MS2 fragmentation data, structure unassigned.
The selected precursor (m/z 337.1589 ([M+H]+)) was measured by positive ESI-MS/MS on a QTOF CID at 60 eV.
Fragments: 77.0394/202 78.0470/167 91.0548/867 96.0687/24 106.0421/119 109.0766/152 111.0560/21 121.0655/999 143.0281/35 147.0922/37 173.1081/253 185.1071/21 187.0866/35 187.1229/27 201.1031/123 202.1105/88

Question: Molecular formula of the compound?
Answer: C17H24N2O3S
Question: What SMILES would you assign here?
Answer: CCCCn1c(S(=O)(=O)Cc2cccc(OC)c2)nc(C)c1C
Question: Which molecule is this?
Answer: 1-butyl-2-[(3-methoxyphenyl)methanesulfonyl]-4,5-dimethyl-1H-imidazole
